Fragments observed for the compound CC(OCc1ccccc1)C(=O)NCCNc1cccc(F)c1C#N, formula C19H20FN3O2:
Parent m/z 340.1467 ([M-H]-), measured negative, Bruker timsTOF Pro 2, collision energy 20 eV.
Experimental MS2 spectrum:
135.0367=0.71
178.0786=0.18
232.0897=0.02
234.1054=0.26
248.0846=0.41
340.1472=1.00
